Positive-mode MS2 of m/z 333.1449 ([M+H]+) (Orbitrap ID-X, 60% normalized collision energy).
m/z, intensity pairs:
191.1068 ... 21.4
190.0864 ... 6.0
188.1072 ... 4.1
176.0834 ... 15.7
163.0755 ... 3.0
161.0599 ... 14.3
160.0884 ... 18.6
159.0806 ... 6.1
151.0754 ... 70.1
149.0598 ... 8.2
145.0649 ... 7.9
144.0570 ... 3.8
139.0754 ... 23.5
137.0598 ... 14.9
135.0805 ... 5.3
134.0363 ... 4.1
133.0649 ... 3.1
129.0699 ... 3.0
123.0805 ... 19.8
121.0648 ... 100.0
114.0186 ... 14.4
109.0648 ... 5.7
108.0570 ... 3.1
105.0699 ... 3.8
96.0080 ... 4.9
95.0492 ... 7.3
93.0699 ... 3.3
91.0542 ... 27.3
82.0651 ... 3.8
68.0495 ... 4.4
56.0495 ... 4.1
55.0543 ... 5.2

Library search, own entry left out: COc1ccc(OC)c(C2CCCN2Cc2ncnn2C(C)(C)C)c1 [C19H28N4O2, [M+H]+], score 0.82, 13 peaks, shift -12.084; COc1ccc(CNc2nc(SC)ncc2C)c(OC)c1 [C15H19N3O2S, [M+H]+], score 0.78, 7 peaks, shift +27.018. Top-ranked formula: C17H20N2O5. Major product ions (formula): 191.1068 C12H15O2+; 151.0754 C9H11O2+; 139.0754 C8H11O2+; 121.0648 C8H9O+; 91.0542 C7H7+. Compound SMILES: c1(C(=O)O)coc(CN2CCCC2c2cc(OC)ccc2OC)n1.
